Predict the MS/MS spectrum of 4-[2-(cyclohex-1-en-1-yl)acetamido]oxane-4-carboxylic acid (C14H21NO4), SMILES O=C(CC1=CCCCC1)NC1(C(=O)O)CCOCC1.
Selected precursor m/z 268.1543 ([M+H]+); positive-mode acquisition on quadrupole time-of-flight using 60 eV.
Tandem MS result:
<pre>
1) 65.0406 Th, 93
2) 67.0552 Th, 446 C5H7+
3) 70.0658 Th, 89 C4H8N+
4) 77.0398 Th, 185 C6H5+
5) 79.0554 Th, 196 C6H7+
6) 80.0628 Th, 124 C6H8+
7) 81.0338 Th, 200 C5H5O+
8) 81.0707 Th, 86 C6H9+
9) 82.0664 Th, 115 C5H8N+
10) 91.0541 Th, 120 C7H7+
11) 93.0703 Th, 279 C7H9+
12) 95.0862 Th, 1000 C7H11+
13) 99.0450 Th, 388 C5H7O2+
14) 100.0763 Th, 474 C5H10NO+
</pre>
